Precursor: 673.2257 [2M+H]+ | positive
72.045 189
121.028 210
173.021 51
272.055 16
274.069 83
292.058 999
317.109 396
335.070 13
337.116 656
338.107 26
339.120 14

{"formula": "C17H15F3N2O2", "smiles": "C(=O)(Nc1ccc(C(=O)N(C)C)cc1)c1ccc(C(F)(F)F)cc1", "instrument": "Bruker timsTOF Pro 2", "collision_energy": "60 eV", "ccs": "256.2"}
